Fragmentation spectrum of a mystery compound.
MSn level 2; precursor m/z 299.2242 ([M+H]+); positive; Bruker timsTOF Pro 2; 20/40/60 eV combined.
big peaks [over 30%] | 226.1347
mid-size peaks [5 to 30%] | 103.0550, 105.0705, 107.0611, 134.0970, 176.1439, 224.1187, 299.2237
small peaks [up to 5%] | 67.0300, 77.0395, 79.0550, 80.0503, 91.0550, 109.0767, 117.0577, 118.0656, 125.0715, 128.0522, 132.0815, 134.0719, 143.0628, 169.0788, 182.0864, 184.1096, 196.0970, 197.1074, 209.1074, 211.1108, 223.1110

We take [M+H]+, so the intact neutral weighs 299.2242 - 1.0073 = 298.2169 Da.
With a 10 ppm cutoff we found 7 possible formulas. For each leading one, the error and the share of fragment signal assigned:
C17H31ClN2 -2.2 ppm, 47%
C18H26N4 +3.9 ppm, 85%
C8H24F2N10 +5.3 ppm, 53%
The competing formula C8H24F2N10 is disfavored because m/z 182.0864, explained by C18H26N4 as C12H10N2+, is not a subformula ion of it.
Fragment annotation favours C18H26N4, with a +3.9 ppm error and RDBE of 8.
The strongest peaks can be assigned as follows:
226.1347 C14H16N3+, loss of C4H11N
224.1187 C14H14N3+, loss of C4H13N
176.1439 C12H18N+, loss of C6H9N3
134.0970 C9H12N+, loss of C9H15N3
109.0767 C6H9N2+, loss of C12H18N2
107.0611 C6H7N2+, loss of C12H20N2
105.0705 C8H9+, loss of C10H18N4
103.0550 C8H7+, loss of C10H20N4
91.0550 C7H7+, loss of C11H20N4; benzyl/tropylium
The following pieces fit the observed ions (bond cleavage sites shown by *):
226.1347 *Cc1ccccc1CNc1nc(C)cc(C)n1
224.1187 *Cc1ccccc1CNc1nc(C)cc(C)n1
176.1439 *Cc1ccccc1CN(C)C(C)C
134.0970 *Cc1ccccc1CN(*)C
Structure: Cc1cc(C)nc(NCc2ccccc2CN(C)C(C)C)n1 (C18H26N4).
